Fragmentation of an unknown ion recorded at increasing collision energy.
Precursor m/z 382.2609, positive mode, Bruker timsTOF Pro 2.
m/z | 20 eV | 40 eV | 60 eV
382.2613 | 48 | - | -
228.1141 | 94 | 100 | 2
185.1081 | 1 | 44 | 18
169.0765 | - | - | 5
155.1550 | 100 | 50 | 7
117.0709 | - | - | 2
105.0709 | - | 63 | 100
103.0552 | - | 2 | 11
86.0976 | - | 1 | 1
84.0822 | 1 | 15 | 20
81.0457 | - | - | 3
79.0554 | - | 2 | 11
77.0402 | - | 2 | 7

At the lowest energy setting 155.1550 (C9H19N2+) is the base peak; at the highest, 105.0709 (C8H9+) is.
1. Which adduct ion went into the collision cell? [M+H]+
2. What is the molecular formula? C22H31N5O
3. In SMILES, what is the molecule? O=C(NCc1nccn1CCc1ccccc1)N1CCC(CN2CCCC2)C1
